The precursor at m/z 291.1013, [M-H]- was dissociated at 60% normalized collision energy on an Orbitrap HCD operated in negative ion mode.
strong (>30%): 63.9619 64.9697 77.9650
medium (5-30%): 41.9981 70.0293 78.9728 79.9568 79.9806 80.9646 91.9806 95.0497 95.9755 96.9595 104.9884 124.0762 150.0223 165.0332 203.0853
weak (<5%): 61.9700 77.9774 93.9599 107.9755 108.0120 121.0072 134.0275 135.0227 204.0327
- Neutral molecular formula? C11H20N2O5S
- Give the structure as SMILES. O=C(O)CCC1CCN(S(=O)(=O)N2CCOCC2)C1
